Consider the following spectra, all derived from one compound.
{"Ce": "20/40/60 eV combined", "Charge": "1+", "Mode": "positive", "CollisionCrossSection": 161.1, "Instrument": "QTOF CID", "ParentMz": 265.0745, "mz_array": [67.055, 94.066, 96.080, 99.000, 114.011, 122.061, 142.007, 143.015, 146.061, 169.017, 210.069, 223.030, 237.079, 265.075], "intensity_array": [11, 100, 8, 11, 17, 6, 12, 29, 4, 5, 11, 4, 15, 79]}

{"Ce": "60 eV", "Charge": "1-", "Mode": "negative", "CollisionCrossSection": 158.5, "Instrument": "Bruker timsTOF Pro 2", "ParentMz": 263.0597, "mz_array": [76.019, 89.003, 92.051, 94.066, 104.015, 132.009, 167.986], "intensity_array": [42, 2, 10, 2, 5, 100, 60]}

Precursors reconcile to 264.0672 from 265.0745 as [M+H]+, 264.0670 from 263.0597 as [M-H]-.
- Which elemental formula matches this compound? C13H13ClN2O2
- What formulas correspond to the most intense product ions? from the [M+H]+ precursor, 237.079 C12H14ClN2O+, 210.069 C11H13ClNO+, 142.007 C6H5ClNO+, 114.011 C5H5ClN+, 94.066 C6H8N+
- Propose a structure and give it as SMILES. N#CC1(C(=O)Nc2ccc(Cl)cc2O)CCCC1
